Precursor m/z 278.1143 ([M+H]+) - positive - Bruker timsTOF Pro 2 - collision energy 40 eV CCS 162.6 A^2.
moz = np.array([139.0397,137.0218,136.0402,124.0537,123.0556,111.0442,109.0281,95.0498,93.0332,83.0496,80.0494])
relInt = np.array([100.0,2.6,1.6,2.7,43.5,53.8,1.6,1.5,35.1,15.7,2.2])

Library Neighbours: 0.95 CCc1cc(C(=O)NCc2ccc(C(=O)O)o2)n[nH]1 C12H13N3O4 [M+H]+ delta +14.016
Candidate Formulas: C13H21ClFNS (+1.1 ppm), C14H11N7 (-2.1 ppm), C13H15N3O4 (+2.8 ppm), C7H17F2N3O6 (-5.5 ppm), C13H15F4NO (-7.0 ppm); 22 CHNOPSFCl formulas within 10 ppm
Formula: C13H15N3O4
Fragments: 139.0397 C7H7O3+; 123.0556 C6H7N2O+; 111.0442 C6H7O2+; 93.0332 C6H5O+; 83.0496 C5H7O+
Rdbe: 8
Smiles: CCc1cc(C(=O)NCc2cc(C)c(C(=O)O)o2)n[nH]1
